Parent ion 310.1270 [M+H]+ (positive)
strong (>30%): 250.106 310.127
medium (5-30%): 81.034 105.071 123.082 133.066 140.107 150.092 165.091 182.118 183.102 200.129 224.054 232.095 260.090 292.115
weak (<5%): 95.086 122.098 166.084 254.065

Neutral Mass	309.1188
Formula	C13H18F3NO4
Rdbe	4
Smiles	C1(C(=O)OC)CC2C(CCC(C)N2C(=O)CC(F)(F)F)O1
Instrument	Bruker timsTOF Pro 2
Collision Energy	20 eV
Ccs	156.9
